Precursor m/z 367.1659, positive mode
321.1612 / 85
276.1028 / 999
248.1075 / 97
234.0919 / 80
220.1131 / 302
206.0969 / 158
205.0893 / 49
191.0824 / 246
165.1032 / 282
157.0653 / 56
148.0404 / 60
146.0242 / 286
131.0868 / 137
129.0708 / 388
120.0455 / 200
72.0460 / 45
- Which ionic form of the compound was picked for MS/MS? [M+H]+
- Monoisotopic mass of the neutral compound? 366.1580
- Deduce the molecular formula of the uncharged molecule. C21H22N2O4
- Annotate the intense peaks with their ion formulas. 276.1028 C18H14NO2+, 220.1131 C16H14N+, 129.0708 C10H9+
- Identified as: 2-({[3-(dimethylcarbamoyl)phenyl]carbamoyl}methyl)-2,3-dihydro-1H-indene-2-carboxylic acid
- SMILES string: CN(C)C(=O)c1cccc(NC(=O)CC2(C(=O)O)Cc3ccccc3C2)c1
- Which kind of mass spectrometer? Bruker timsTOF Pro 2
- CE: 40 eV
- Collision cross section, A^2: 195.0
